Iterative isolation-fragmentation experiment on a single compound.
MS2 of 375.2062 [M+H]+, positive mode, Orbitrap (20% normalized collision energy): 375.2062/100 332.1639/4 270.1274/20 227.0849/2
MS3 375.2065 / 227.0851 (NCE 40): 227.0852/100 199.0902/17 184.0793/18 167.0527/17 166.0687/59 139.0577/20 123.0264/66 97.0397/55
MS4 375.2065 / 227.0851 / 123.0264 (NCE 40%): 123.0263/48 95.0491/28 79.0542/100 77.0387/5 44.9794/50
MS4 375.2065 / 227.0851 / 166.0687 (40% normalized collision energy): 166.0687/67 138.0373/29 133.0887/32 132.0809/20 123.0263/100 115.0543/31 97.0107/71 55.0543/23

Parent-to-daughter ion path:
C16H31N4O4S+, minus C6H16N2O2 gives C10H15N2O2S+, minus C3H8N2O2 gives C7H7S+
C16H31N4O4S+, minus C6H16N2O2 gives C10H15N2O2S+, minus CH3NO2 gives C9H12NS+
Formula	C16H30N4O4S
Smiles	NCCOCCOCCNC(=O)CCCCC1SCC2NC(=O)NC21
